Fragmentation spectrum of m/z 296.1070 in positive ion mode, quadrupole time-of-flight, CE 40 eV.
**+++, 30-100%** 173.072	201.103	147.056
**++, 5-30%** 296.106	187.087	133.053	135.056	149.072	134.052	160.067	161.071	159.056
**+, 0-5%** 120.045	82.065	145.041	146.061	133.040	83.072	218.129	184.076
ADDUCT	[M+H]+
FORMULA	C13H17N3O3S
SMILES	CS(=O)(=O)NC1CCCN(c2nc3ccccc3o2)C1
NAME	N-[1-(1,3-benzoxazol-2-yl)piperidin-3-yl]methanesulfonamide
